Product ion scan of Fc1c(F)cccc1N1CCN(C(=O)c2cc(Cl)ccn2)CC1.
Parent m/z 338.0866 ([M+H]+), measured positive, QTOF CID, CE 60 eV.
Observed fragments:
productMz = [76.018, 109.045, 111.995, 127.035, 139.006, 139.990, 156.063]
relInt = [164, 49, 1000, 21, 130, 25, 36]
label = ["C5H2N+", "C7H6F+", "C5H3ClN+", "C7H5F2+", "C6H4ClN2+", "C6H3ClNO+", "C8H8F2N+"]
CCS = 176.7
